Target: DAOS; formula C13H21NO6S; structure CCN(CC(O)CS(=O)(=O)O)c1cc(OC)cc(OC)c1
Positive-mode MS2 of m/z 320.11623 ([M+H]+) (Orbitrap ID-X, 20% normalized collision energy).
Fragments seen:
0-5%: 166.08614 [C9H12NO2+] 180.98399 182.11713 [C10H16NO2+] 302.10591 [C13H20NO5S+]
5-30%: 181.10951 [C10H15NO2+] 220.13329 [C13H18NO2+] 292.08546 [C11H18NO6S+]
30-100%: 320.11656 [C13H22NO6S+]
